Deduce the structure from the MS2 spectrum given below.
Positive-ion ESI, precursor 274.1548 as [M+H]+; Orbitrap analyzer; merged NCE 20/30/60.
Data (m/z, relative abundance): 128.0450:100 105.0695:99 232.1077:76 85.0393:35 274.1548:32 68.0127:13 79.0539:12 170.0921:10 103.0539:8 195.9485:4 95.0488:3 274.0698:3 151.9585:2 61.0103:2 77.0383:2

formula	C15H19N3O2
smiles	CC(Nc1cc(=O)n(C(C)C)c(=O)[nH]1)c1ccccc1
name	Mavacamten
